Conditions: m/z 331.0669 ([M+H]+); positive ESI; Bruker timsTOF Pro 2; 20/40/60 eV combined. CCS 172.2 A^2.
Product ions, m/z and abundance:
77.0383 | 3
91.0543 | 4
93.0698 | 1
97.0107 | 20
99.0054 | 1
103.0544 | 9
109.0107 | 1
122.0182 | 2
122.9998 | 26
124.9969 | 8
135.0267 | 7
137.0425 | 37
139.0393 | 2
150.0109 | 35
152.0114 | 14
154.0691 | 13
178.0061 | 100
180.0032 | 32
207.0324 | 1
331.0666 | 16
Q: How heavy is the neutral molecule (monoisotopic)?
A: 330.0594
Q: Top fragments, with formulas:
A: 178.0061 C9H5ClNO+; 154.0691 C8H12NS+; 150.0109 C8H5ClN+; 137.0425 C8H9S+; 135.0267 C8H7S+; 97.0107 C5H5S+
Q: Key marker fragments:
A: 77.0383 = phenyl
Q: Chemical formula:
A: C17H15ClN2OS
Q: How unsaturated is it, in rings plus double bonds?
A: 11
Q: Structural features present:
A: amide; benzene ring; indole; thiophene; aryl chloride
Q: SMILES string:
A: O=C(c1[nH]c2ccccc2c1Cl)N1CC(Cc2ccsc2)C1
